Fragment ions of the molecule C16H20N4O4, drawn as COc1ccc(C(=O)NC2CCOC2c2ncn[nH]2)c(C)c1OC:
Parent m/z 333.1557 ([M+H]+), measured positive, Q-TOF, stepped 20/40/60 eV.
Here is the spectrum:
strong (>30%): 179.071
medium (5-30%): 91.055 135.045 136.052
weak (<5%): 108.058 123.081
